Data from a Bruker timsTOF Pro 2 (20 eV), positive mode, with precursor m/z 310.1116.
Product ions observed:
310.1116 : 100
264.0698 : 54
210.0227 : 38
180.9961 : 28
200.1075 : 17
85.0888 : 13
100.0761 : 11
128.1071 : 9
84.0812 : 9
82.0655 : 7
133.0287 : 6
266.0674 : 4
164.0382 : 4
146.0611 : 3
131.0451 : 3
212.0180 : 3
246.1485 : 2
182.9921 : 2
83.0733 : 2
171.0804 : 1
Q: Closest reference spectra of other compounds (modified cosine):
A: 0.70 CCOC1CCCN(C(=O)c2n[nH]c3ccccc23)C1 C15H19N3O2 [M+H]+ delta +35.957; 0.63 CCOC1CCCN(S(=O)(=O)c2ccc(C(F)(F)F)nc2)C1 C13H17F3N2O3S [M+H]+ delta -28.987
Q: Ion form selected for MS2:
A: [M+H]+
Q: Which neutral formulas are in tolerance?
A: C15H19NO4S (+2.7 ppm), C6H18F3N7S2 (+8.4 ppm), C10H17F2N5O2S (-9.0 ppm); 42 CHNOPSFCl formulas within 10 ppm
Q: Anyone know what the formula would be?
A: C15H19NO4S
Q: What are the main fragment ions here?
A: 264.0698 C13H14NO3S+, 210.0227 C9H8NO3S+, 180.9961 C8H5O3S+, 128.1071 C7H14NO+, 100.0761 C5H10NO+, 85.0888 C5H11N+, 84.0812 C5H10N+, 82.0655 C5H8N+
Q: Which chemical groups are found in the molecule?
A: sulfonamide; benzene ring; piperidine; furan
Q: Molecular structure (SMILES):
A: CCOC1CCN(S(=O)(=O)c2cc3ccccc3o2)CC1
